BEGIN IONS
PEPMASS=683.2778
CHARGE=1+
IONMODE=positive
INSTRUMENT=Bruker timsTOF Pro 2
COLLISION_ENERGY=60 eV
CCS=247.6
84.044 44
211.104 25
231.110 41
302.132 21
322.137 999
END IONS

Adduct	[2M+H]+
Formula	C16H18F3N3O2
Precursor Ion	C32H37F6N6O4+
Smiles	c1cc(N2CCN(C(=O)C3CCC(=O)N3)CC2)ccc1C(F)(F)F
